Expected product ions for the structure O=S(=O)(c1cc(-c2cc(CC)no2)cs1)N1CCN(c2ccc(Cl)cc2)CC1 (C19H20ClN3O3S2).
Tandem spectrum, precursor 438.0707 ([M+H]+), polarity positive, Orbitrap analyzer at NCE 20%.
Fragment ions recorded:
154.042 (9, C8H9ClN+), 195.068 (14, C10H12ClN2+), 196.076 (100), 438.070 (66, C19H21ClN3O3S2+)
